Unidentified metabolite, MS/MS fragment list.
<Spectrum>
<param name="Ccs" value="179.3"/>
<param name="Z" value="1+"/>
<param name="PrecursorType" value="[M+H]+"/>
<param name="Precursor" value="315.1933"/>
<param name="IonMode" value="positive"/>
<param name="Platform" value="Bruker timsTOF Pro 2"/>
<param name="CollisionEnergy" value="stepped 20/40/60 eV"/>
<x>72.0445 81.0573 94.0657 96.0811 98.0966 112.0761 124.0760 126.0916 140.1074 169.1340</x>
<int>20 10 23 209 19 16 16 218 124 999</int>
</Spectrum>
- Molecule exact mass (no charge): 314.1855
- Report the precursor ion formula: C16H23N6O+
- Assign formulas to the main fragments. 169.1340 C9H17N2O+, 140.1074 C8H14NO+, 126.0916 C7H12NO+, 96.0811 C6H10N+
- Which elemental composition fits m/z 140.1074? C8H14NO+
- Determine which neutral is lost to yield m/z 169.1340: C7H6N4
- What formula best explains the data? C16H22N6O
- What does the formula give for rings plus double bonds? 9
- What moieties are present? amide; tertiary amine; benzene ring; piperidine
- Resolved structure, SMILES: CCNC(=O)C1CCN(Cc2nnnn2-c2ccccc2)CC1
